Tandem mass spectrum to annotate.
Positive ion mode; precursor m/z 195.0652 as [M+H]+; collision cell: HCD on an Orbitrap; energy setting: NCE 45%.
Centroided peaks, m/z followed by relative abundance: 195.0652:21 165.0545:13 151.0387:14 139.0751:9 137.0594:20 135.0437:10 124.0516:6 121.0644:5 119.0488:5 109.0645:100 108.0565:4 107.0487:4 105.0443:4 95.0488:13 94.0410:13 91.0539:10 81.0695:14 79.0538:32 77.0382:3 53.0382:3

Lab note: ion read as [M+H]+, so M = 195.0652 - 1.0073 = 194.0579 Da.
Tolerance 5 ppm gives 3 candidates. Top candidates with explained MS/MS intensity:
C10H10O4 +0.1 ppm, 99%
C8H12F2OS +1.2 ppm, 73%
C5H11ClN4O2 +4.5 ppm, 20%
m/z 137.0594 is explained by C10H10O4 as C8H9O2+; no subformula of C8H12F2OS matches it.
Given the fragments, C10H10O4 is the most plausible formula (+0.1 ppm; RDBE 6).
Fragment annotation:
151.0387 C8H7O3+, loss of C2H4O
137.0594 C8H9O2+, loss of C2H2O2
109.0645 C7H9O+, loss of C3H2O3
95.0488 C6H7O+, loss of C4H4O3
79.0538 C6H7+, loss of C4H4O4
It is 5,7-Dimethoxyphthalide, C10H10O4; SMILES string O1Cc2cc(OC)cc(OC)c2C1=O.
Which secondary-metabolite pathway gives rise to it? Polyketides > Cyclic polyketides
Organism(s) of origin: Helichrysum italicum
